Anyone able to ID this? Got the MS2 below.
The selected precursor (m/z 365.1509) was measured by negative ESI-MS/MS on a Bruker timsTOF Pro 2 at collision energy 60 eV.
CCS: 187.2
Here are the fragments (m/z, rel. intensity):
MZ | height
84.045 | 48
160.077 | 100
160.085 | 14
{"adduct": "[M-H]-", "neutral_mass": "366.1580", "precursor_ion": "C21H21N2O4-", "fragments": "160.077 C10H10NO-, 84.045 C4H6NO-", "formula": "C21H22N2O4", "rdbe": "12", "groups": "ester; amide; lactam; benzene ring", "smiles": "C(OC(=O)c1cccc(N2CCCC2=O)c1)C(=O)NC(C)c1ccccc1"}
